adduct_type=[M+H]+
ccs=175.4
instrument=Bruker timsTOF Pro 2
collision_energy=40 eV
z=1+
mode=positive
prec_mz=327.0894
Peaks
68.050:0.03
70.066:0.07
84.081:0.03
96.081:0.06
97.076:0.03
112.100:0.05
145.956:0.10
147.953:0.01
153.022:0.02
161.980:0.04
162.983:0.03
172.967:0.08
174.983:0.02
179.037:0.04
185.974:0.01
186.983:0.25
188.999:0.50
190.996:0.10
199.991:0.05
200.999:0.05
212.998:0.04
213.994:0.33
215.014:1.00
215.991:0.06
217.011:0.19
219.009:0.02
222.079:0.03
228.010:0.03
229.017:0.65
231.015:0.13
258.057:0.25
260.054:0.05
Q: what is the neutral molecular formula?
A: C13H16Cl2N6
Q: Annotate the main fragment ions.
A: 229.017 C9H9Cl2N3+, 215.014 C9H9Cl2N2+, 188.999 C7H7Cl2N2+
Q: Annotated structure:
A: Clc1cnc(N2CCN(CCn3cncn3)CC2)c(Cl)c1
